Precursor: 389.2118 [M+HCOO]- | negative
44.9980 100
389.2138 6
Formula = C17H32N2O3S
Precursor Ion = C18H33N2O5S-
Groups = sulfone, urea
Smiles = CC1CCCCC1CCNC(=O)NC1CCCC(S(C)(=O)=O)C1
Instrument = Orbitrap ID-X
Collision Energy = 20% (normalized)
